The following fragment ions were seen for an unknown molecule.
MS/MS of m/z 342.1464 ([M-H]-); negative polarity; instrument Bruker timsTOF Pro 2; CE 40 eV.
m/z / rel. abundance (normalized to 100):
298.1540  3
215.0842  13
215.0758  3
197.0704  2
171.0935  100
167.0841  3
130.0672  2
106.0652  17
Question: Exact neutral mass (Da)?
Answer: 343.1532
Question: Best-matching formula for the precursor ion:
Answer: C18H20N3O4-
Question: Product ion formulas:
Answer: 171.0935 C11H11N2-
Question: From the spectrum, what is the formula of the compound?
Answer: C18H21N3O4
Question: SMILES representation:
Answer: Cc1ccccc1-n1ncc(C(=O)N2CCOC(CC(=O)O)C2)c1C
